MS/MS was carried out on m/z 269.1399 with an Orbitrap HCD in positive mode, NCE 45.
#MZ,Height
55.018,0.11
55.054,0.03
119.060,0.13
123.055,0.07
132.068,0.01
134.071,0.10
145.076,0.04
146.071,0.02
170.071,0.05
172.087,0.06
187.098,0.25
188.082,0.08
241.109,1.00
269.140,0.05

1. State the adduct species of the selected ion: [M+H]+
2. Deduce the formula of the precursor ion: C15H17N4O+
3. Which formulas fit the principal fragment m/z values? 241.109 C13H13N4O+, 187.098 C10H11N4+, 119.060 C7H7N2+
4. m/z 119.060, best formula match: C7H7N2+
5. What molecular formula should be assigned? C15H16N4O
6. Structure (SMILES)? c1ccc2c(c1)ncn2CCc1noc(C2CCC2)n1
